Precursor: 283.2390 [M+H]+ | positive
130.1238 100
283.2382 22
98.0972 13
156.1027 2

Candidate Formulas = C16H30N2O2 (+3.5 ppm), C9H27FN8O (+9.0 ppm), C11H28F2N6 (-9.3 ppm)
Formula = C16H30N2O2
Precursor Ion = C16H31N2O2+
Smiles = COCC1CCN(C(=O)NC2CCCCC2(C)C)CC1
Name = N-(2,2-dimethylcyclohexyl)-4-(methoxymethyl)piperidine-1-carboxamide
Instrument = Bruker timsTOF Pro 2
Collision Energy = 20 eV
Ccs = 173.1
